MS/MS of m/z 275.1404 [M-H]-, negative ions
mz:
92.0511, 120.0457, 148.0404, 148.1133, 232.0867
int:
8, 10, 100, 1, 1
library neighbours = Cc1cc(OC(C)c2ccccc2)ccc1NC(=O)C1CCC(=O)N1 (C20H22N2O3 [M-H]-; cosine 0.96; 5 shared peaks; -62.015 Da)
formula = C15H20N2O3
precursor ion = C15H19N2O3-
smiles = Cc1cc(NC(=O)C2CCC(=O)N2)ccc1OC(C)C
instrument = Bruker timsTOF Pro 2
collision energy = 40 eV
ccs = 174.9
